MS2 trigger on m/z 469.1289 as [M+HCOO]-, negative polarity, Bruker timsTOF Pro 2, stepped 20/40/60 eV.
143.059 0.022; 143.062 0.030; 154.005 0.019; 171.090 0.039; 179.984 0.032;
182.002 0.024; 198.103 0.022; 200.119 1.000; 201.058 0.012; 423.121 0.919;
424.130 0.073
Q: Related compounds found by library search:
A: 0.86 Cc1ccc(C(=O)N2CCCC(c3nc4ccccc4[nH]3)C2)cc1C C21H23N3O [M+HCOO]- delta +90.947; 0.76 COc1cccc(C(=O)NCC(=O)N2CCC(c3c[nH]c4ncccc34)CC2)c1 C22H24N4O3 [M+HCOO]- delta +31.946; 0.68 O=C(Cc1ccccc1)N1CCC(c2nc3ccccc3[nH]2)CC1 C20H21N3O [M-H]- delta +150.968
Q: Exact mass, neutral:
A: 424.1302
Q: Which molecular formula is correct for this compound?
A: C22H21ClN4O3
Q: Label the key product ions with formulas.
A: 424.130 C22H21ClN4O3-, 423.121 C22H20ClN4O3-, 200.119 C12H14N3-
Q: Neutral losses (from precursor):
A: CH2O2 (formic acid from the adduct) to 423.121
Q: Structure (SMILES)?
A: O=C(CN1C(=O)COc2ccc(Cl)cc21)N1CCC(c2nc3ccccc3[nH]2)CC1
